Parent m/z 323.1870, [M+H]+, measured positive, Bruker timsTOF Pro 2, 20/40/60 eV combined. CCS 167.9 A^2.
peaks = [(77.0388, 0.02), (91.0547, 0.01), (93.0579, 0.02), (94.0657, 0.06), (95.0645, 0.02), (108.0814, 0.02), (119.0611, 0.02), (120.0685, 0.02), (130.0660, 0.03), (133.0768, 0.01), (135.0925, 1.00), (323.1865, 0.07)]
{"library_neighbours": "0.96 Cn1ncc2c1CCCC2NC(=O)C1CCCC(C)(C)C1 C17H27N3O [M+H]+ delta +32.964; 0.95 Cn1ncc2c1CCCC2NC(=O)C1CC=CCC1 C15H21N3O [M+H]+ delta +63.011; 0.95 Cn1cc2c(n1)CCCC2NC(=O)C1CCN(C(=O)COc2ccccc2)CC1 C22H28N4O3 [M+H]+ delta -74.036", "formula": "C19H22N4O", "fragments": "135.0925 C8H11N2+, 94.0657 C6H8N+", "smiles": "C(CC(=O)NC1CCCc2c1cnn2C)c1c[nH]c2ccccc12"}
